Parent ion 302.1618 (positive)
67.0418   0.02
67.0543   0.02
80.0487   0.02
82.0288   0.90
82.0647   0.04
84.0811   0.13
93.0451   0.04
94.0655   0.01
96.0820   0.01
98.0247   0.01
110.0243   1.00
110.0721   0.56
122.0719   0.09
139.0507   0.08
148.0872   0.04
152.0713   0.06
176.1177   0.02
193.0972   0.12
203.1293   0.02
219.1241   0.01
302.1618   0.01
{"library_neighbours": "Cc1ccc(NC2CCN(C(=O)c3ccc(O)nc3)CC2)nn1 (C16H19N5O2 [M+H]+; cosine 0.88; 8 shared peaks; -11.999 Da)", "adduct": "[M+H]+", "formula": "C15H19N5O2", "groups": "amide; piperidine", "smiles": "Cc1ccc(NC2CCN(C(=O)c3cc(C)no3)CC2)nn1", "instrument": "Bruker timsTOF Pro 2", "collision_energy": "40 eV", "ccs": "170.0"}
